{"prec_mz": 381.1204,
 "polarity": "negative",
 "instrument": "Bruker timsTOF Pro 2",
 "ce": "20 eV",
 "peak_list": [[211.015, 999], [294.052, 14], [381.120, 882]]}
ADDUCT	[M-H]-
FORMULA	C17H20F2N4O2S
FRAGMENTS	211.015 C9H5F2N2S-
RDBE	9
GROUPS	amide; tertiary amine; benzene ring; thiazole; aryl fluoride
SMILES	CC(C)NC(=O)CN(C)CC(=O)Nc1nc(-c2ccc(F)c(F)c2)cs1
